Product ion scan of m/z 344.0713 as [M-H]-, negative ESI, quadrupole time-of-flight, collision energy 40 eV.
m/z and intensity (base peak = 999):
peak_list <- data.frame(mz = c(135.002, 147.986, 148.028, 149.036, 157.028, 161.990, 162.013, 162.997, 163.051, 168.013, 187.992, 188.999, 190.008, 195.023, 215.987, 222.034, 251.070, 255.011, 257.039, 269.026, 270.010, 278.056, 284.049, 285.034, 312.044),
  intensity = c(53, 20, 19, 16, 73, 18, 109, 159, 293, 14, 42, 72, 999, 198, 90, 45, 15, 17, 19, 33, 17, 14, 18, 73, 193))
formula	C16H15N3O4S
groups	ester, amide, methoxy, furan, thiazole
smiles	C(=O)(Nc1nc(-c2c[nH]c(C(=O)OC)c2)cs1)c1ccoc1CC
